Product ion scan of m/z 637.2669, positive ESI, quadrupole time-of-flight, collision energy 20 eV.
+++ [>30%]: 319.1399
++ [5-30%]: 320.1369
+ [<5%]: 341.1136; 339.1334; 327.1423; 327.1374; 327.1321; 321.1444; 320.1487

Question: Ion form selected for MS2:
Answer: [2M+H]+
Question: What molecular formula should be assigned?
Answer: C13H17F3N4O2
